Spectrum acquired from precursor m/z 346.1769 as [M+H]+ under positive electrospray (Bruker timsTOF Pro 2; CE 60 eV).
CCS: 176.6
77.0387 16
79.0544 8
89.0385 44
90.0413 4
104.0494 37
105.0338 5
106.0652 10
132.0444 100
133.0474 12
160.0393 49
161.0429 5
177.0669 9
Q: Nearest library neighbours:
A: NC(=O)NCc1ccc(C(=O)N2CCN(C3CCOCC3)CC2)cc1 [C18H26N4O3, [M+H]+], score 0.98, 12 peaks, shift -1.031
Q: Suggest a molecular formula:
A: C18H23N3O4
Q: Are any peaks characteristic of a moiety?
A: 105.0338 = benzoyl, 77.0387 = phenyl
Q: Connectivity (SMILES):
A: NC(=O)NCc1ccc(C(=O)N2C(C(=O)O)CC3CCCCC32)cc1
